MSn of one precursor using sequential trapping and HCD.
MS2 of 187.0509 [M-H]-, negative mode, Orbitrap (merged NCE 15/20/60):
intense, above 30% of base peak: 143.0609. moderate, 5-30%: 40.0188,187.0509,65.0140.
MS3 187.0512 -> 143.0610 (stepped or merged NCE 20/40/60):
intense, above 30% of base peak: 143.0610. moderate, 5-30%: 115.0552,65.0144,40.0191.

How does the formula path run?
C10H7N2O2- -(CO2)-> C9H7N2-
{"formula": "C10H8N2O2", "smiles": "O=C(O)c1cc(-c2ccccc2)n[nH]1"}
